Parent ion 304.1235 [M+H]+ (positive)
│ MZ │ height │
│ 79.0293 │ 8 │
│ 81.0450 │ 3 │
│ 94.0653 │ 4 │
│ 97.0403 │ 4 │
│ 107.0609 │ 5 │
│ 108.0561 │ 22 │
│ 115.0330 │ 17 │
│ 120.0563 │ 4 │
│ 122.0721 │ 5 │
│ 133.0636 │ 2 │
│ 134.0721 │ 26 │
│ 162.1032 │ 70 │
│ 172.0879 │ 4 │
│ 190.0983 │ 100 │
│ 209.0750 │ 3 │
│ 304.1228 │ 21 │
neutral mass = 303.1154
formula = C14H17N5OS
fragments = 190.0983 C10H12N3O+, 162.1032 C9H12N3+, 134.0721 C7H8N3+
smiles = Cc1cnc(NC(=O)C2CCCN(c3cnccn3)C2)s1
instrument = Bruker timsTOF Pro 2
collision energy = 20/40/60 eV combined
ccs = 166.6
